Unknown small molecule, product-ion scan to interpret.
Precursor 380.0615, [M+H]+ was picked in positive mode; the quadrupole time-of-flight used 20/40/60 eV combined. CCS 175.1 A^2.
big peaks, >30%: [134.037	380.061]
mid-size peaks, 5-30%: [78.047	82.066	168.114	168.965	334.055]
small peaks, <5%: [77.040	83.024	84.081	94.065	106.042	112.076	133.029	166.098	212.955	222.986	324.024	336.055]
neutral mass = 379.0532
fragments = 334.055 C15H17BrN3O+; 168.965 C7H6Br+; 168.114 C8H14N3O+; 112.076 C6H10NO+; 84.081 C5H10N+; 82.066 C5H8N+; 78.047 C6H6+
formula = C16H18BrN3O3
groups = carboxylic acid; tertiary amine; benzene ring; piperidine; aryl bromide
smiles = C1(c2nc(C)no2)CCN(C(C(=O)O)c2ccccc2Br)CC1
name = 2-(2-bromophenyl)-2-[4-(3-methyl-1,2,4-oxadiazol-5-yl)piperidin-1-yl]acetic acid
